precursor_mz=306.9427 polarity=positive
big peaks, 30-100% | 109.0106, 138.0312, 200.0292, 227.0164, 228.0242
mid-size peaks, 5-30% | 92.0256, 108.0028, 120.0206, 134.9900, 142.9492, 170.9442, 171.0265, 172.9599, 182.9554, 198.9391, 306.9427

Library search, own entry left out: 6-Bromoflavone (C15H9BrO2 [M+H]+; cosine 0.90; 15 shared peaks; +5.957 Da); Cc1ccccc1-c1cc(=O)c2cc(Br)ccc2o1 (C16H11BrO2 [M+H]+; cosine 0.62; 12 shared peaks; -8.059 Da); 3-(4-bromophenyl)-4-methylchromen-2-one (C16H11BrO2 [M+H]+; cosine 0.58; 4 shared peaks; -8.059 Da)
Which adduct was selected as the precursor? [M+H]+
Formula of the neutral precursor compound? C13H7BrO2S
What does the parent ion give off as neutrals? Br (a bromine radical) to 228.0242; BrH (hydrogen bromide) to 227.0164
Rings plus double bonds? 10
Name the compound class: Benzopyrans / 1-benzopyrans
Resolved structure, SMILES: s1cccc1-c1cc(=O)c2cc(Br)ccc2o1
Instrument: Orbitrap ID-X
Energy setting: 60% (normalized)
